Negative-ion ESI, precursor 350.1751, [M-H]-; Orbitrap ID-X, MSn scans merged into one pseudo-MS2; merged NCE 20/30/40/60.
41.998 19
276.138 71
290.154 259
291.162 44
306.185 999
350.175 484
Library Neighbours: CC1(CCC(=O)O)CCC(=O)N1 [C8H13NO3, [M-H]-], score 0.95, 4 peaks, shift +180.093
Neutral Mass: 351.1834
Formula: C22H25NO3
Fragments: 306.185 C21H24NO-; 290.154 C20H20NO-; 276.138 C19H18NO-
Class: Benzenoids > Tetralins
Smiles: CC1(C)CCC(C)(C)c2cc(NC(=O)c3ccc(C(=O)O)cc3)ccc21
Name: Tamibarotene
